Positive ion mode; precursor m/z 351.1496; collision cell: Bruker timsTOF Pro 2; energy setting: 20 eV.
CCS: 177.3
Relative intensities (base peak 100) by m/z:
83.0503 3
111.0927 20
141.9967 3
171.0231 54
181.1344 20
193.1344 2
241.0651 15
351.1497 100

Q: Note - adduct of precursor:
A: [M+H]+
Q: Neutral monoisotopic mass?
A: 350.1413
Q: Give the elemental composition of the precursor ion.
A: C16H23N4O3S+
Q: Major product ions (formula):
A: 241.0651 C10H13N2O3S+, 181.1344 C10H17N2O+, 111.0927 C6H11N2+, 83.0503 C5H7O+
Q: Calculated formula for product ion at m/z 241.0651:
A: C10H13N2O3S+
Q: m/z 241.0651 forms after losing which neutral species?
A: C6H10N2
Q: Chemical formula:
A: C16H22N4O3S
Q: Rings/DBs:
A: 8
Q: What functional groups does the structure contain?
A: sulfonamide; pyridine; pyrazole
Q: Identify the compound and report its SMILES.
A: Cc1nn(C)c(C)c1C1OCCC1CNS(=O)(=O)c1cccnc1
